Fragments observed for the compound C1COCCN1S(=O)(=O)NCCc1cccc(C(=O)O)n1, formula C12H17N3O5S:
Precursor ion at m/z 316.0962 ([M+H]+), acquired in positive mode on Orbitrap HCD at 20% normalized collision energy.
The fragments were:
x <- c(88.0756, 165.0659, 167.0816, 211.0174, 229.0280, 316.0965)
RelativeIntensity <- c(38, 2, 15, 4, 100, 3)
ann <- c("C4H10NO+", "C8H9N2O2+", "C8H11N2O2+", "C8H7N2O3S+", "C8H9N2O4S+", "C12H18N3O5S+")
